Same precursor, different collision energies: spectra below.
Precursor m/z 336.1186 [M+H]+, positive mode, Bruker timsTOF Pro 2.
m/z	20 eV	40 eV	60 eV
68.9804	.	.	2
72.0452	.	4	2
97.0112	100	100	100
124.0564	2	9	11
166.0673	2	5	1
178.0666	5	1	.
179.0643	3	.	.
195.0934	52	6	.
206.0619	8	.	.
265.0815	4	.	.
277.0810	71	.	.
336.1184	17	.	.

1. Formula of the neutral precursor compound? C16H18FN3O2S
2. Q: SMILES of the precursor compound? NC(=O)CCN(CC(=O)NCc1cccs1)c1ccc(F)cc1
